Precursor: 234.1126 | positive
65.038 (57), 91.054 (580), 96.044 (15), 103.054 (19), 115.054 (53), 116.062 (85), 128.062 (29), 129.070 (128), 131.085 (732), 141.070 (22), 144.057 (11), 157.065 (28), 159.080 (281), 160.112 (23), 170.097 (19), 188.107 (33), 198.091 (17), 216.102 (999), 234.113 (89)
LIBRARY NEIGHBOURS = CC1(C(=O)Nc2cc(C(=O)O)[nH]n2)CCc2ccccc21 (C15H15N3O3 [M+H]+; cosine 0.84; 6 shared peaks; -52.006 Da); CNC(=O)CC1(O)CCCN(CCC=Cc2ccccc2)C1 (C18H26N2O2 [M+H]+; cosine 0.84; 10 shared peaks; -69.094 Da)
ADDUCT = [M+H]+
FORMULA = C13H15NO3
FRAGMENTS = 216.102 C13H14NO2+; 188.107 C12H14NO+; 159.080 C11H11O+; 131.085 C10H11+; 129.070 C10H9+; 116.062 C9H8+; 115.054 C9H7+; 91.054 C7H7+
NEUTRAL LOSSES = H2O (water) to 216.102; CH2O2 (formic acid (or H2O + CO)) to 188.107
SMILES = CN1CCC(Cc2ccccc2)(C(=O)O)C1=O
INSTRUMENT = Orbitrap ID-X, MSn scans merged into one pseudo-MS2
COLLISION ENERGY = merged NCE 15/20/40/60
